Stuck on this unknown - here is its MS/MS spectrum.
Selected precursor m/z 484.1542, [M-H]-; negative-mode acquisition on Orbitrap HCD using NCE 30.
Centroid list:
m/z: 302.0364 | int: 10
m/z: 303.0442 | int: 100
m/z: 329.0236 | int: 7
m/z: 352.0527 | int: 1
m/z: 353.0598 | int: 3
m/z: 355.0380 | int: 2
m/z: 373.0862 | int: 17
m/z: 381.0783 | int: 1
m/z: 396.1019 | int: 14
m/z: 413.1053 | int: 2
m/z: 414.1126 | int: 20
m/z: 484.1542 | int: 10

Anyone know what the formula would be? C24H25ClFN5O3
In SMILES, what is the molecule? CN(C)CC=CC(=O)Nc1cc2c(Nc3ccc(F)c(Cl)c3)ncnc2cc1OC1CCOC1
Library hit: Afatinib
